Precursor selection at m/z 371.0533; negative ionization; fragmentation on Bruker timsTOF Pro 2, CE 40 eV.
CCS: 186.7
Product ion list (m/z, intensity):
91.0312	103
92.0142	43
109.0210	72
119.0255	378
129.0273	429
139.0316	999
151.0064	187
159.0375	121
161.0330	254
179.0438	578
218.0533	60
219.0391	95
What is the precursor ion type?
[M-H]-
Neutral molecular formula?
C15H12ClF3N4O2
Best-matching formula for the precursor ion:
C15H11ClF3N4O2-
Any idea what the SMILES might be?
OCCc1cn(Cc2nnc(-c3cccc(Cl)c3)o2)nc1C(F)(F)F
Any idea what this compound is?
2-(1-{[5-(3-chlorophenyl)-1,3,4-oxadiazol-2-yl]methyl}-3-(trifluoromethyl)-1H-pyrazol-4-yl)ethan-1-ol
